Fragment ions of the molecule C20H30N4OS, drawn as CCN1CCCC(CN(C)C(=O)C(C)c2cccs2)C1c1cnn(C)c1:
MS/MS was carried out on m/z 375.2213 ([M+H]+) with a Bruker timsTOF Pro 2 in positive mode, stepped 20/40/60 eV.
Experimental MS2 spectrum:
DOMINANT (>30%): m/z 375.222; 206.166; 135.092; 95.061
INTERMEDIATE (5-30%): m/z 111.027; 192.150; 124.113; 149.108; 161.108
MINOR (<5%): m/z 108.081; 94.065; 120.069
CCS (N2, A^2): 188.0
